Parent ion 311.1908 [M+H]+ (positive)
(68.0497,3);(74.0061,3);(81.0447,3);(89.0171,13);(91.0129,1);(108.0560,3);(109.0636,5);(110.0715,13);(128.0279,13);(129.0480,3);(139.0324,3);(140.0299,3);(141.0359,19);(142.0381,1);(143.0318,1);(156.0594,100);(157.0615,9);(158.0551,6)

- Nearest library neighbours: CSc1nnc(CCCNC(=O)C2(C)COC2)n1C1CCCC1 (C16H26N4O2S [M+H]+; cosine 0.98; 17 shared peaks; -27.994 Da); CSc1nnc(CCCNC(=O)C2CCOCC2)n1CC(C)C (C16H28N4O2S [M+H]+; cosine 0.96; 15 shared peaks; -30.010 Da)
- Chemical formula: C15H26N4OS
- From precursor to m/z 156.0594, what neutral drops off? C9H17NO
- Putative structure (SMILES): CSc1nnc(CCCNC(=O)C2CCC2)n1CC(C)C
- What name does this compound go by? N-{3-[4-(2-methylpropyl)-5-(methylsulfanyl)-4H-1,2,4-triazol-3-yl]propyl}cyclobutanecarboxamide
- Which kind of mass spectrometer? Bruker timsTOF Pro 2
- Energy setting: 60 eV
- CCS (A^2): 178.5
